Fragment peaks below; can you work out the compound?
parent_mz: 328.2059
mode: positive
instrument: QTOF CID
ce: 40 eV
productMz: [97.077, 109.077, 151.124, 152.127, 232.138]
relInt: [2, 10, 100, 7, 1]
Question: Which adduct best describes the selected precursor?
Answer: [M+H]+
Question: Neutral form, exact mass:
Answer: 327.1980
Question: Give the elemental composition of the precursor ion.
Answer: C16H30N3O2S+
Question: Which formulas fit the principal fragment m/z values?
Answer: 151.124 C9H15N2+; 109.077 C6H9N2+
Question: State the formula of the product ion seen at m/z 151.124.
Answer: C9H15N2+
Question: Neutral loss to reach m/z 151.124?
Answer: C7H15NO2S
Question: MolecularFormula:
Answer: C16H29N3O2S
Question: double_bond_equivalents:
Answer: 4
Question: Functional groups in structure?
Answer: sulfone; secondary amine; pyrazole
Question: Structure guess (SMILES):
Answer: Cc1cc(C)n(CC(C)CNC2CCCCC2S(C)(=O)=O)n1
